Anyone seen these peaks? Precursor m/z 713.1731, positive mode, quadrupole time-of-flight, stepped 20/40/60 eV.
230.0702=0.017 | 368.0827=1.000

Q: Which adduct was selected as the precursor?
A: [2M+Na]+
Q: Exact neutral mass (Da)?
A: 345.0925
Q: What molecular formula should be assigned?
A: C17H13F2N3O3
Q: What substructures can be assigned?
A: amide, phenol, benzene ring, aryl fluoride
Q: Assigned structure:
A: Cc1nc(C(NC(=O)c2cc(F)ccc2O)c2ccccc2F)no1
Q: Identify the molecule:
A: 5-fluoro-N-[(2-fluorophenyl)(5-methyl-1,2,4-oxadiazol-3-yl)methyl]-2-hydroxybenzamide
